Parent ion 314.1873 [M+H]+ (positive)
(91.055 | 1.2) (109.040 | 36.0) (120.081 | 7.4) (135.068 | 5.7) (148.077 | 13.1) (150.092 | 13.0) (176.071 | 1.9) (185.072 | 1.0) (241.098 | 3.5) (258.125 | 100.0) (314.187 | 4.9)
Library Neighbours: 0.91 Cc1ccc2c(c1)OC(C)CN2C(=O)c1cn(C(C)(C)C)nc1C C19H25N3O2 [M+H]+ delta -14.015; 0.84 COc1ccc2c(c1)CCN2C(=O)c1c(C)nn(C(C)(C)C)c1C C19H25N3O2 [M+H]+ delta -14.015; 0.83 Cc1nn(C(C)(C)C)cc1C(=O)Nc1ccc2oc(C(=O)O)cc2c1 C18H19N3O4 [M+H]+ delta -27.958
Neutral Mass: 313.1790
Formula: C18H23N3O2
Smiles: c1(C)ccc2c(c1)OCCN2C(=O)c1cnn(C(C)(C)C)c1C
Instrument: Bruker timsTOF Pro 2
Collision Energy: stepped 20/40/60 eV
Ccs: 176.6
